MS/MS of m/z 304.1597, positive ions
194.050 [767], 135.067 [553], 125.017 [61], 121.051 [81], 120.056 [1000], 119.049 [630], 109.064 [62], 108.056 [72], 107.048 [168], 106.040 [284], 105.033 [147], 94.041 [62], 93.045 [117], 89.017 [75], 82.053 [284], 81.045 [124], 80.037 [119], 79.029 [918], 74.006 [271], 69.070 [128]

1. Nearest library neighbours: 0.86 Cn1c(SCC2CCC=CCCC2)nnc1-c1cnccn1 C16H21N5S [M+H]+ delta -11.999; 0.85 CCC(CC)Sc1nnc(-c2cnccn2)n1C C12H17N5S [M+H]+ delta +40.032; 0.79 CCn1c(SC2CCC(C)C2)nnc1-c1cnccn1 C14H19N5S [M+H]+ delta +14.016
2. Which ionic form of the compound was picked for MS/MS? [M+H]+
3. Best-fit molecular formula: C15H21N5S
4. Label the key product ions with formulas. 194.050 C7H8N5S+, 79.029 C4H3N2+, 69.070 C5H9+
5. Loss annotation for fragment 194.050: C8H14
6. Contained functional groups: thioether
7. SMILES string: Cn1c(SCC2CCCCCC2)nnc1-c1cnccn1
8. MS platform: Bruker timsTOF Pro 2
9. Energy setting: 60 eV
10. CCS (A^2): 176.7
